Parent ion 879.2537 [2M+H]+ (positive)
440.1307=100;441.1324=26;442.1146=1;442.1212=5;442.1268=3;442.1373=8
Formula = C19H25N3O5S2
Precursor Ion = C38H51N6O10S4+
Instrument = Bruker timsTOF Pro 2
Collision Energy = 40 eV
Ccs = 290.4
